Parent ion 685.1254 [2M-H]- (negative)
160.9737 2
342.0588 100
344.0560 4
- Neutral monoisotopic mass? 343.0660
- Assigned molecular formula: C13H17N3O4S2
- Note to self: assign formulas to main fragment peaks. 342.0588 C13H16N3O4S2-
- Proposed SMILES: Cc1ccsc1S(=O)(=O)NC(C(=O)O)c1c(C)nn(C)c1C
- Instrument: Bruker timsTOF Pro 2
- Which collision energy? 20 eV
- Collision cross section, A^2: 238.6
